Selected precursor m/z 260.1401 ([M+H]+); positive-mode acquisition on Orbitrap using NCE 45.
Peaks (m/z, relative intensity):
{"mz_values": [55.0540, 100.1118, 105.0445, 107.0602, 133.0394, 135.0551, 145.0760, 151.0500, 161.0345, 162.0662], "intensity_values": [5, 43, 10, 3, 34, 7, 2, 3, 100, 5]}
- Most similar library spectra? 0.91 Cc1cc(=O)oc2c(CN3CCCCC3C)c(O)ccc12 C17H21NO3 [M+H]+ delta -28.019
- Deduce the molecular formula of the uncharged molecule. C14H17N3O2
- SMILES: O=C1Cc2c(C(=O)N3CCCCCC3)ccnc2N1
